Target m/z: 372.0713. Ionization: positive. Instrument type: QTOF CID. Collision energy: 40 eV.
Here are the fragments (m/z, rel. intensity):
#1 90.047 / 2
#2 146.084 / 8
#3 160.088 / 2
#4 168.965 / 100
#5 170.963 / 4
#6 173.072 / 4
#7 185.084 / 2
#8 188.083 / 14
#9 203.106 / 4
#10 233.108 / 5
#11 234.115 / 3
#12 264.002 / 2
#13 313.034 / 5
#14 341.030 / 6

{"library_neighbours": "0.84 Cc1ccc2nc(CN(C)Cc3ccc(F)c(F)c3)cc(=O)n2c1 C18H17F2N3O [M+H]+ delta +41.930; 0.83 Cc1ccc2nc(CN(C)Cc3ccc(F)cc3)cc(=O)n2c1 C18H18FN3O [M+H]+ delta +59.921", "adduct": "[M+H]+", "formula": "C18H18BrN3O", "smiles": "Cc1ccc2nc(CN(C)Cc3ccc(Br)cc3)cc(=O)n2c1"}
